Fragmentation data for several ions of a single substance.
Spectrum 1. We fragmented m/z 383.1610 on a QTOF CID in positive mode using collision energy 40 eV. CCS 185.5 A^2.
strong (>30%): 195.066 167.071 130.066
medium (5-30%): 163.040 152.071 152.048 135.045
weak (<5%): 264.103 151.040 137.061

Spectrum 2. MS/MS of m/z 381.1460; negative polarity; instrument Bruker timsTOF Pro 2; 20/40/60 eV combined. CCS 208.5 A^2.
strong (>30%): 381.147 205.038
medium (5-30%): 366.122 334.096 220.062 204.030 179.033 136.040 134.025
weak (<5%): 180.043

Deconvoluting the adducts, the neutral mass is 382.1537 from 383.1610 as [M+H]+, 382.1533 from 381.1460 as [M-H]-.
{"formula": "C21H22N2O5", "fragments": "from the [M-H]- precursor, 366.122 C20H18N2O5-, 334.096 C19H14N2O4-, 220.062 C11H10NO4-, 205.038 C10H7NO4-, 179.033 C9H7O4-", "smiles": "C(=O)(CCc1c[nH]c2ccccc12)NC(C(=O)OC)c1ccc(OC)c(O)c1"}
